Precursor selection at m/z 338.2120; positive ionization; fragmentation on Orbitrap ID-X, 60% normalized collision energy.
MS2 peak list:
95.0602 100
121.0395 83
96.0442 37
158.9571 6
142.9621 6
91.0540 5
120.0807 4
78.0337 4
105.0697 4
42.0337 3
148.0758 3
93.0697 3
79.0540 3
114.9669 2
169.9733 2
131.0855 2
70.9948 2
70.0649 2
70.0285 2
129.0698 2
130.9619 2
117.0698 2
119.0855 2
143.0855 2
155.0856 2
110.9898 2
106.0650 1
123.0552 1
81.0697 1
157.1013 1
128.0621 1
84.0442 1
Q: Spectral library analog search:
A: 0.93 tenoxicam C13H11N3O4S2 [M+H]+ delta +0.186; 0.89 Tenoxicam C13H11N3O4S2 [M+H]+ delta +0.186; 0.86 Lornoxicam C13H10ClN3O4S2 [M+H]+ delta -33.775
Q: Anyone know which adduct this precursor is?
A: [M+H]+
Q: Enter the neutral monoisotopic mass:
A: 337.2042
Q: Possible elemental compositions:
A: C17H30F3NS (-1.1 ppm), C22H27NO2 (+1.6 ppm), C19H28FNO3 (-1.8 ppm), C12H28FN7OS (-3.8 ppm), C17H28ClN5 (+4.2 ppm); 11 CHNOPSFCl formulas within 5 ppm
Q: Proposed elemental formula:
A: C22H27NO2
Q: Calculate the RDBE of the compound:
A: 10
Q: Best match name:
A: Danatrol
Q: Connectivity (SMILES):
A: C#CC1(O)CCC2C3CCC4=Cc5oncc5CC4(C)C3CCC21C
